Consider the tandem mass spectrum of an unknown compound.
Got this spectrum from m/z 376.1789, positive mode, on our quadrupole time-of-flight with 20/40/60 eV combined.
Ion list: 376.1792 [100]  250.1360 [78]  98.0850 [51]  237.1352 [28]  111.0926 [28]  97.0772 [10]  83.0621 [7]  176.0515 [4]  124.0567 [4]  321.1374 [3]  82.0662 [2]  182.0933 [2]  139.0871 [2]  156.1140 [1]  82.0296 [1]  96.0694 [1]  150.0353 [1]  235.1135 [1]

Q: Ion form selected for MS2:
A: [M+H]+
Q: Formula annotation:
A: C18H22FN5O3
Q: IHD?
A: 10
Q: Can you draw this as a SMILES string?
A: N(C(=O)CN1CCN(CC(=O)Nc2cc(C)no2)CC1)c1ccc(F)cc1
Q: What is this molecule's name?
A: 2-(4-{[(4-fluorophenyl)carbamoyl]methyl}piperazin-1-yl)-N-(3-methyl-1,2-oxazol-5-yl)acetamide
